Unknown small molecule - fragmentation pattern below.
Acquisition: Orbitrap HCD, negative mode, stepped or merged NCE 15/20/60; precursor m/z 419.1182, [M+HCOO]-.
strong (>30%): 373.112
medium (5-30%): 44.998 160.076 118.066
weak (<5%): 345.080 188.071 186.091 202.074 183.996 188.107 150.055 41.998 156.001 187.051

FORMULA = C20H20ClFN2O2
NAME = N-[(3-CHLORO-4-FLUOROPHENYL)METHYL]-1-(4-ACETAMIDOPHENYL)CYCLOBUTANE-1-CARBOXAMIDE
SMILES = CC(=O)Nc1ccc(C2(C(=O)NCc3ccc(F)c(Cl)c3)CCC2)cc1
